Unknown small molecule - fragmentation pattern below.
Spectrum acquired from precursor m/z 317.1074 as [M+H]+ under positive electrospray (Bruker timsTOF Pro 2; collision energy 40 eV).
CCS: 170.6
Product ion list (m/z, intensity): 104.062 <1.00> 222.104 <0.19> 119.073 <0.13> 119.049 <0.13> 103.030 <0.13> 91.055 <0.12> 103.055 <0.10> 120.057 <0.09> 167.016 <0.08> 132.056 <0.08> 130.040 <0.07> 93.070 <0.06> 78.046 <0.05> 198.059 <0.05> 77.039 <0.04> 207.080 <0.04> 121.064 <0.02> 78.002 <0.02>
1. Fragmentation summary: 222.104 C14H12N3+, 119.073 C8H9N+, 104.062 C8H8+, 103.030 C6H3N2+, 91.055 C7H7+
2. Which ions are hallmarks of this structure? 91.055 = benzyl/tropylium
3. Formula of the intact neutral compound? C15H16N4O2S
4. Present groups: nitrile; sulfonamide; benzene ring; pyridine
5. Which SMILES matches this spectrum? CNS(=O)(=O)Cc1ccc(CNc2ccc(C#N)cn2)cc1
6. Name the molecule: 1-(4-{[(5-cyanopyridin-2-yl)amino]methyl}phenyl)-N-methylmethanesulfonamide
